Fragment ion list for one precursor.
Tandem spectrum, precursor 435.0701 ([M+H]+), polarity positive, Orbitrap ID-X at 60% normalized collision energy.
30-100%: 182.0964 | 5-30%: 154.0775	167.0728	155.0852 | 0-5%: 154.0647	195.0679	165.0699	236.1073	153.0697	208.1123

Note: [M+H]+ assumed; M = 435.0701 - 1.0073 = 434.0628 Da.
Allowing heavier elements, C23H19BrN2O2 fits at -0.4 ppm (RDBE 15).
Fragments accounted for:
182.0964 C13H12N+, loss of C10H8BrNO2
167.0728 C12H9N+, loss of C11H11BrNO2
155.0852 C12H11+, loss of C11H9BrN2O2
154.0775 C12H10+, loss of C11H10BrN2O2
154.0647 C11H8N+, loss of C12H12BrNO2
For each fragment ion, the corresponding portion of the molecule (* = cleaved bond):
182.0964 *CN(*)c1ccc2c3c(cccc13)CC2
167.0728 *N(*)c1ccc2c3c(cccc13)CC2
155.0852 *c1ccc2c3c(cccc13)CC2
154.0775 *c1ccc2c3c(cccc13)CC2
Candidate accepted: O=C(Nc1ccccc1Br)C1CC(=O)N(c2ccc3c4c(cccc24)CC3)C1, C23H19BrN2O2.
